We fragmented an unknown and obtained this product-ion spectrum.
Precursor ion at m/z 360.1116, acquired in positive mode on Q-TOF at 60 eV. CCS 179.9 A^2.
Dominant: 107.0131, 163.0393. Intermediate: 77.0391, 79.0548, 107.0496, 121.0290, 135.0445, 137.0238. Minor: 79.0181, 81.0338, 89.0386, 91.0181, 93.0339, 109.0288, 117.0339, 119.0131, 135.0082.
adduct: [M+H]+
formula: C18H18ClN3O3
smiles: O=C(c1cccc2c1OCCO2)N1CCN(c2ccc(Cl)cn2)CC1
